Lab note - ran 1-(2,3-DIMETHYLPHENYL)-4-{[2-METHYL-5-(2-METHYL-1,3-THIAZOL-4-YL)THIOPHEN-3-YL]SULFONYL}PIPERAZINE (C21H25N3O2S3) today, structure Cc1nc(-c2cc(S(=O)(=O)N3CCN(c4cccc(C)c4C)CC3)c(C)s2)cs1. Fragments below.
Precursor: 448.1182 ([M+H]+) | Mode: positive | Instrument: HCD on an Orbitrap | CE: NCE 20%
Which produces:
over 30%: 448.118
5 to 30%: 190.146	148.112	189.139
